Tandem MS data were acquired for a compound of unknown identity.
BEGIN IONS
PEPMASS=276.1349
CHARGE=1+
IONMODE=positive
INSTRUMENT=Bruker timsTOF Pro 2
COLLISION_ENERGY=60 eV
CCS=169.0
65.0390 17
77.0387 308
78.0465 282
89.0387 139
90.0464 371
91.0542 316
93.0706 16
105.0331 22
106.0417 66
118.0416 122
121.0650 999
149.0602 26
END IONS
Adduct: [M+H]+
Formula: C14H17N3O3
Groups: ester, methoxy, aniline nitrogen, benzene ring
Name: methyl 4-({[5-(propan-2-yl)-1,3,4-oxadiazol-2-yl]amino}methyl)benzoate
Smiles: COC(=O)c1ccc(CNc2nnc(C(C)C)o2)cc1
